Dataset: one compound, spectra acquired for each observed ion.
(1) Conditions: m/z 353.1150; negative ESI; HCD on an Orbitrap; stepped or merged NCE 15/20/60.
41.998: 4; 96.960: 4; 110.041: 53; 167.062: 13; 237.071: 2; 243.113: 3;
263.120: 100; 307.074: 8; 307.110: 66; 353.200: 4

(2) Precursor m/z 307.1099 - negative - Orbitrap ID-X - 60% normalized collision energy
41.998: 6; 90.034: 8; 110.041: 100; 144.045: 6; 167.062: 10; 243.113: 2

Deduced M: 308.1168 from 353.1150 as [M+HCOO]-, 308.1172 from 307.1099 as [M-H]-.
Formula: C15H17FN2O4
Fragments: from the [M-H]- precursor, 110.041 C6H5FN-; 90.034 C6H4N-; 41.998 CNO-
Smiles: O=C(CN1CCCCCC1=O)Nc1ccc(F)c(C(=O)O)c1
Name: 2-fluoro-5-[2-(2-oxoazepan-1-yl)acetamido]benzoic acid
